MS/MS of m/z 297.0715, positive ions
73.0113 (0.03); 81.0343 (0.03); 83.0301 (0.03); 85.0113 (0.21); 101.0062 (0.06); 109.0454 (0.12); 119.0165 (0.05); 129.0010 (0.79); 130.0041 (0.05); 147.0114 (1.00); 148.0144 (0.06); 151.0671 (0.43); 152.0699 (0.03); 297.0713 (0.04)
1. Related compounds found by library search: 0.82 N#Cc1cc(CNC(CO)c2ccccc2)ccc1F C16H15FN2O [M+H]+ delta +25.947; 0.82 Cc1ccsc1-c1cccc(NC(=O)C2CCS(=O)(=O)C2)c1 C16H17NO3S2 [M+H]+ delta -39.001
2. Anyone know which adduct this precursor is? [M+H]+
3. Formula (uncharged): C13H13FN2O3S
4. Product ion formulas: 151.0671 C8H8FN2+, 119.0165 C4H7O2S+, 109.0454 C7H6F+
5. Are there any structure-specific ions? 109.0454 = fluorobenzyl
6. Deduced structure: Cc1cc(-c2noc(C3CCS(=O)(=O)C3)n2)ccc1F
7. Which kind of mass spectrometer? Bruker timsTOF Pro 2
8. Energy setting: 20/40/60 eV combined
9. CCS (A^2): 166.8
